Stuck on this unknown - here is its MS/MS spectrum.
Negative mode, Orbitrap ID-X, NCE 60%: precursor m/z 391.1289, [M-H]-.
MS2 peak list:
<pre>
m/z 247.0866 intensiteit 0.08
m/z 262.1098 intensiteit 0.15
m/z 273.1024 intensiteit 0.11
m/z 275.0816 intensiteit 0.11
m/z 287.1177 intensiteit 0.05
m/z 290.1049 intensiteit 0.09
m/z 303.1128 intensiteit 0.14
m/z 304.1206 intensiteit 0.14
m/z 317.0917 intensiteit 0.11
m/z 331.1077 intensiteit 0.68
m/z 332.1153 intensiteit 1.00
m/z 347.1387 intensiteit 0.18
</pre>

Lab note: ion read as [M-H]-, so M = 391.1289 + 1.0073 = 392.1362 Da.
Even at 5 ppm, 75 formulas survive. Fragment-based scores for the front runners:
C16H21N6O4P 0.0 ppm, 100%
C14H24N4O7S -1.0 ppm, 100%
C12H18F2N8O5 -1.6 ppm, 100%
C22H20N2O5 -2.7 ppm, 100%
Rather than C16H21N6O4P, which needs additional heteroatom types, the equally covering C22H20N2O5 is selected (-2.7 ppm, RDBE 14).
Explained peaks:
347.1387 C21H19N2O3-, loss of carbon dioxide (CO2)
332.1153 C20H16N2O3-, loss of C2H3O2
331.1077 C20H15N2O3-, loss of C2H4O2
317.0917 C19H13N2O3-, loss of C3H6O2 (methyl acetate or propionic acid)
303.1128 C19H15N2O2-, loss of C3H4O3
275.0816 C17H11N2O2-, loss of C5H8O3
273.1024 C18H13N2O-, loss of C4H6O4
Each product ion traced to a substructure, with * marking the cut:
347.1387 *Cc1c(C(*)(O)CC)cc2n(c1=O)Cc1c-2nc2ccc(O)cc2c1CC
332.1153 *c1c(C(*)(O)CC)cc2n(c1=O)Cc1c-2nc2ccc(O)cc2c1CC
331.1077 *c1c(C(*)(O)CC)cc2n(c1=O)Cc1c-2nc2ccc(O)cc2c1CC
275.0816 *c1cc2n(c(=O)c1*)Cc1c-2nc2ccc(O)cc2c1CC
Confirmed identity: 7-Ethyl-10-hydroxycamptothecin, C22H20N2O5, CCc1c2c(nc3ccc(O)cc13)-c1cc3c(c(=O)n1C2)COC(=O)C3(O)CC
Stereochemistry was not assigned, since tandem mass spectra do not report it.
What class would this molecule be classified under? Alkaloids and derivatives / Camptothecins
